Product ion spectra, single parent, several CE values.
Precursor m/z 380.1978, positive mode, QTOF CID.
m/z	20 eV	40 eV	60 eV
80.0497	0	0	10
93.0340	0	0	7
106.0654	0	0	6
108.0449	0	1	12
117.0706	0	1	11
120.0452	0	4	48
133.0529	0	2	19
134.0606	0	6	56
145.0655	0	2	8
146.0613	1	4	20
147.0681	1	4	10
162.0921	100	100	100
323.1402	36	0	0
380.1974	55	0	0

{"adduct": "[M+H]+", "fragments": "323.1402 C19H19N2O3+, 162.0921 C10H12NO+, 147.0681 C9H9NO+, 146.0613 C9H8NO+, 134.0606 C8H8NO+, 133.0529 C8H7NO+, 120.0452 C7H6NO+, 117.0706 C9H9+", "formula": "C22H25N3O3", "name": "N-cyclopropyl-3-{[2-(3-methyl-3,4-dihydro-2H-1,4-benzoxazin-4-yl)acetamido]methyl}benzamide", "smiles": "CC1COc2ccccc2N1CC(=O)NCc1cccc(C(=O)NC2CC2)c1"}
